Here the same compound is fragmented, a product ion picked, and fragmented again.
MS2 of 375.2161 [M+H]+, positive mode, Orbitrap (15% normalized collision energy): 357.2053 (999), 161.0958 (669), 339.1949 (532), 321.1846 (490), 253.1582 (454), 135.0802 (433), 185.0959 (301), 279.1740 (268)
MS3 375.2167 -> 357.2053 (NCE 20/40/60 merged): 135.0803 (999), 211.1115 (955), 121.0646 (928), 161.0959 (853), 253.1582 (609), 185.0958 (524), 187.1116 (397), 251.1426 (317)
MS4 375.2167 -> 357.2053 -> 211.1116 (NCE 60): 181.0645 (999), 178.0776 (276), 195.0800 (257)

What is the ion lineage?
C22H31O5+ -(H2O)-> C22H29O4+ -(C7H14O3)-> C15H15O+
Q: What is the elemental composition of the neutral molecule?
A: C22H30O5
Q: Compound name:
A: methylprednisolone
Q: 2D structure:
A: OC1(C(=O)CO)CCC2C3CC(C)C4=CC(=O)C=CC4(C)C3C(O)CC21C
